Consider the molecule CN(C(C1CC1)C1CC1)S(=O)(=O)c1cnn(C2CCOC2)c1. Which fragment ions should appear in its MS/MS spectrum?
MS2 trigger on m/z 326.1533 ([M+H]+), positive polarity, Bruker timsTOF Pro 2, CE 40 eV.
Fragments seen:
Mz = np.array([201.0336, 130.9921, 162.0351, 95.0861, 232.0748, 173.0019, 171.0245, 71.0492, 93.0706, 84.0818, 174.0339, 81.0453])
I = np.array([100, 75, 13, 12, 11, 6, 6, 5, 5, 4, 4, 3])
ann = ["", "C3H3N2O2S+", "", "C7H11+", "C8H14N3O3S+", "C5H5N2O3S+", "", "C4H7O+", "C7H9+", "C5H10N+", "", "C4H5N2+"]
CCS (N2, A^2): 178.5
